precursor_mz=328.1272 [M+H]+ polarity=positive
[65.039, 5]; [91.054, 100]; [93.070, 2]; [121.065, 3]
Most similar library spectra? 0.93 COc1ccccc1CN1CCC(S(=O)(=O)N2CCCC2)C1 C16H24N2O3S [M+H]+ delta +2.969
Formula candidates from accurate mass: C15H16F3N3O2 (+1.4 ppm), C10H19F6N3S (-1.4 ppm), C14H18FN3O5 (-9.6 ppm); 51 CHNOPSFCl formulas within 10 ppm
Deduce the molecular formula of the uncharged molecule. C15H16F3N3O2
Structural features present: alcohol; methoxy; benzene ring; pyrimidine; trifluoromethyl
SMILES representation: COc1ccccc1CN(CCO)c1nccc(C(F)(F)F)n1
Instrument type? Bruker timsTOF Pro 2
CE: 60 eV
CCS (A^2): 168.1
